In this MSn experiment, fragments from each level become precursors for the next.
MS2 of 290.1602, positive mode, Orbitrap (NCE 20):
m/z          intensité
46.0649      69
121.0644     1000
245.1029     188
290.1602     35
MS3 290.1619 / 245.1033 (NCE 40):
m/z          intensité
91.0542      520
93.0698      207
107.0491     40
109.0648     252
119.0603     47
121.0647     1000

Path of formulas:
C14H20N5O2+, minus C2H7N gives C12H13N4O2+
adduct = [M+H]+
formula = C14H19N5O2
smiles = COc1ccccc1Cn1cc(CNC(=O)N(C)C)nn1
